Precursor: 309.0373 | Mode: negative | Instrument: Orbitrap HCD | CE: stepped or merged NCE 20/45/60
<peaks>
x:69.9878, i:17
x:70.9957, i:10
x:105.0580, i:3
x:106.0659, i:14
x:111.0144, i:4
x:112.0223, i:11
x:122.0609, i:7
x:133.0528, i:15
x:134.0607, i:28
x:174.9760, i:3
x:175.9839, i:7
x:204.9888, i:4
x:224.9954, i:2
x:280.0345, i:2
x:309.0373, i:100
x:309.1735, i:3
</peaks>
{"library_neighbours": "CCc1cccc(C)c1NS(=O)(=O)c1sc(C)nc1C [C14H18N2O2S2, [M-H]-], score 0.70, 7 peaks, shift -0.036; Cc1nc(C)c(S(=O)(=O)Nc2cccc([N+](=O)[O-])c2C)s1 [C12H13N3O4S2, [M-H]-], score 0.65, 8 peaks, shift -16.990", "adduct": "[M-H]-", "candidate_formulas": "C13H14N2O3S2 (0.0 ppm), C12H16ClFO4S (+1.3 ppm), C9H18F3O2PS2 (+2.5 ppm); 42 CHNOPSFCl formulas within 5 ppm", "formula": "C13H14N2O3S2", "fragments": "134.0607 C8H8NO-; 133.0528 C8H7NO-; 122.0609 C7H8NO-; 112.0223 C5H6NS-; 106.0659 C7H8N-", "smiles": "Cc1nc(C)c(S(=O)(=O)Nc2ccc3c(c2)COC3)s1"}
